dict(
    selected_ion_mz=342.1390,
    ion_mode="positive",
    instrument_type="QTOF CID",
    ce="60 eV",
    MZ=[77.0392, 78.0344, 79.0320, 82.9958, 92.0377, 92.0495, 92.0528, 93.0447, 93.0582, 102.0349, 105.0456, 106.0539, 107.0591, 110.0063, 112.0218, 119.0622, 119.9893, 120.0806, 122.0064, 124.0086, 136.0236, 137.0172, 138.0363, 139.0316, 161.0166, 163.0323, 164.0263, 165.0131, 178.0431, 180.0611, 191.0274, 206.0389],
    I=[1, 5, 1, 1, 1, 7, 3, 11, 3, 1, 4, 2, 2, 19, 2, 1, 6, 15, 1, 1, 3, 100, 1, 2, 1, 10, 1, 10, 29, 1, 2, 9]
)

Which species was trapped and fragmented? [M+H]+. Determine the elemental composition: C17H19N5OS. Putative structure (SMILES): CCC(NC(=O)c1sc2nc(C)nc(N)c2c1C)c1ccccn1.
